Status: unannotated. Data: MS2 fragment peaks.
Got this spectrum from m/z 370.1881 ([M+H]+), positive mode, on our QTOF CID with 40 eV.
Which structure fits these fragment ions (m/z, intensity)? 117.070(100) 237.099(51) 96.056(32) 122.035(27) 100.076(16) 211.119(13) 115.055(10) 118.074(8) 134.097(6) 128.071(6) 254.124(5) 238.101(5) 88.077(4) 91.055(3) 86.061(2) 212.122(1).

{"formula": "C19H23N5O3", "name": "1-(2,3-dihydro-1H-inden-2-yl)-3-{1-[2-(morpholin-4-yl)-2-oxoethyl]-1H-pyrazol-3-yl}urea", "smiles": "O=C(Nc1ccn(CC(=O)N2CCOCC2)n1)NC1Cc2ccccc2C1"}
